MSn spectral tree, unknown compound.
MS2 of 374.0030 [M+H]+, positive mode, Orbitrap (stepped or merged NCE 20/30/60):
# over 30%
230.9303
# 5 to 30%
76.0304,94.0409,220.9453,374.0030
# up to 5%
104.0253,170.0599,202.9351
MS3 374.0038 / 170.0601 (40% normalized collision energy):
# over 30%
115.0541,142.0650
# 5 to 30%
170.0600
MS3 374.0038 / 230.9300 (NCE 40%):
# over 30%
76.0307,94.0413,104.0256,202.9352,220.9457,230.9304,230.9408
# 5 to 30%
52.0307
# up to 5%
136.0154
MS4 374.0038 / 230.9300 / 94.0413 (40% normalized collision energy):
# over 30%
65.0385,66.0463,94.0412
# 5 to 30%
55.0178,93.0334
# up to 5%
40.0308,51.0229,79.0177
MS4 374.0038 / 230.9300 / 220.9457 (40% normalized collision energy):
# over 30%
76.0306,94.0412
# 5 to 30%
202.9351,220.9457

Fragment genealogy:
C17H13INO+, minus C6H5I gives C11H8NO+
C17H13INO+, minus C10H9N gives C7H4IO+
- Proposed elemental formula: C17H12INO
- Inferred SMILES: O=C(c1ccc(I)cc1)c1c[nH]cc1-c1ccccc1
